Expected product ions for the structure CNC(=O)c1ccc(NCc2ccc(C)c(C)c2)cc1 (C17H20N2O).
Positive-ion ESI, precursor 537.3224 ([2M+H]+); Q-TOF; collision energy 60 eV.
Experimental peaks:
                mass    RelativeIntensity                  Ion
            238.1235                  100            C16H16NO+
            119.0873                   48               C9H11+
            117.0698                   19                C9H9+
            269.1685                    7           C17H21N2O+
